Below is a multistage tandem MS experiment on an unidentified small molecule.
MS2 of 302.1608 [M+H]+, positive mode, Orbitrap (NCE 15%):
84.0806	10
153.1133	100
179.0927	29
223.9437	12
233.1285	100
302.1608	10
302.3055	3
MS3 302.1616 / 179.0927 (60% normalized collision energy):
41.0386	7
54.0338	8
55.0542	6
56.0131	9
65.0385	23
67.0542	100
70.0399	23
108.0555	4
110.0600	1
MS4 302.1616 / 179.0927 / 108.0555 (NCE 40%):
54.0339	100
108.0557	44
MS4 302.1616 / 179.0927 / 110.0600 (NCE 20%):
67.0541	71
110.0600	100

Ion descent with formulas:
C15H20N5O2+, minus C7H9NO gives C8H11N4O+, minus C3H5NO gives C5H6N3+
C15H20N5O2+, minus C7H9NO gives C8H11N4O+, minus C2H3N3 gives C6H8NO+
1. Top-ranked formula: C15H19N5O2
2. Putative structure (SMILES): COc1cccc(NC(=O)N2CCCC2Cn2cncn2)c1
